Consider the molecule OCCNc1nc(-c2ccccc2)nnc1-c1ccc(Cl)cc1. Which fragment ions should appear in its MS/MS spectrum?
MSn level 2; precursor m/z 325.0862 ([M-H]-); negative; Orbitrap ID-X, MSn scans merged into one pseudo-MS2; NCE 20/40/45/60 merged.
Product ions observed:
strong (>30%): 281.060 295.075 268.065 325.086
medium (5-30%): 150.012 280.065 55.030 41.014 102.035 149.004 267.057
weak (<5%): 40.007
